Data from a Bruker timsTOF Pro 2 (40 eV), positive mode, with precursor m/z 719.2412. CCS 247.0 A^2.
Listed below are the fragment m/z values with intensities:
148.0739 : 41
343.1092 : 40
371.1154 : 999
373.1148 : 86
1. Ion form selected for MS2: [2M+Na]+
2. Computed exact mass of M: 348.1256
3. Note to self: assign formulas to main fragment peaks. 148.0739 C7H11NNaO+
4. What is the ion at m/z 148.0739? C7H11NNaO+
5. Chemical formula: C16H20N4O3S
6. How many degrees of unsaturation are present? 9
7. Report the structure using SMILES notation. CS(=O)(=O)CCN(C(=O)Cn1cc(-c2ccccc2)nn1)C1CC1
